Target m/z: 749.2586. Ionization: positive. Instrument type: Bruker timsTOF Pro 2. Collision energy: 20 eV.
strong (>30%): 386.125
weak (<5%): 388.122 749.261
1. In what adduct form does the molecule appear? [2M+Na]+
2. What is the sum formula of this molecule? C18H22ClN3O3
